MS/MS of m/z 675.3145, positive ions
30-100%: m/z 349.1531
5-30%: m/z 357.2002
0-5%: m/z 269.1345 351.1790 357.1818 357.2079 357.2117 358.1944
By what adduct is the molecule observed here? [2M+Na]+. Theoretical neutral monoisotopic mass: 326.1630. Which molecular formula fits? C19H22N2O3. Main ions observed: 349.1531 C19H22N2NaO3+. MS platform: Bruker timsTOF Pro 2. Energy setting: 40 eV. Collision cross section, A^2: 277.7.
